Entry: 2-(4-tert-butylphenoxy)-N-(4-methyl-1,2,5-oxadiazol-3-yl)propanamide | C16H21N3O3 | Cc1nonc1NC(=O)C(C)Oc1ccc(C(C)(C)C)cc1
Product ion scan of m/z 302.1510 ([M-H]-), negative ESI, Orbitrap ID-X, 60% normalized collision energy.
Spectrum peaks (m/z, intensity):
**S, above 30% of base peak** 41.9980 [CNO-], 149.0964
**M, 5-30%** 67.0296 [C3H3N2-], 111.0194 [C4H3N2O2-], 133.0652 [C9H9O-]
**W, below 5%** 95.0245, 173.1077
